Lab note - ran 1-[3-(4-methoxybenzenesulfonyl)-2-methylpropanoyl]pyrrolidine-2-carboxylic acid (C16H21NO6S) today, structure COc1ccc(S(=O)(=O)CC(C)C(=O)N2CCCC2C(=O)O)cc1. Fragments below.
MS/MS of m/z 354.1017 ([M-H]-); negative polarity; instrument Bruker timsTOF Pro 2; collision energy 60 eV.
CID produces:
**large, 30-100%** 92.026 [C6H4O-] 107.050 [C7H7O-] 108.021 [C6H4O2-]
**medium, 5-30%** 63.962 [O2S-] 155.988 [C6H4O3S-] 171.013 [C7H7O3S-]
**small, 0-5%** 114.055 [C5H8NO2-]
